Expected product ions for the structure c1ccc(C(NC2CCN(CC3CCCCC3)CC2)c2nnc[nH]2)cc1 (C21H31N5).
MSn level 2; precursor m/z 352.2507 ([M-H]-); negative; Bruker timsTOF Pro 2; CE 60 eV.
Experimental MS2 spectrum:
**major (over 30%)** 157.0645 [C9H7N3-]
**moderate (5 to 30%)** 128.0524, 156.0546
